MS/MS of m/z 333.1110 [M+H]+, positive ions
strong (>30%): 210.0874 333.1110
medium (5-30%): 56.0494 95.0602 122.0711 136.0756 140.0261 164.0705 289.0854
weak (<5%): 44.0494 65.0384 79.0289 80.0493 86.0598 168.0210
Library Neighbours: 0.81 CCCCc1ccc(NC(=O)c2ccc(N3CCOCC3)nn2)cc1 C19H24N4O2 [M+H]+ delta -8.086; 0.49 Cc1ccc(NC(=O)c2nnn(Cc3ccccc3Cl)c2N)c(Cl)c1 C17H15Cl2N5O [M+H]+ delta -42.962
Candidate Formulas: C16H17ClN4O2 (-0.8 ppm), C15H25O2PS2 (+1.1 ppm), C8H21ClN6O4S (+1.1 ppm); 40 CHNOPSFCl formulas within 5 ppm
Formula: C16H17ClN4O2
Smiles: Cc1ccc(NC(=O)c2ccc(N3CCOCC3)nn2)cc1Cl
Instrument: Orbitrap ID-X
Collision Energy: merged NCE 20/45/60
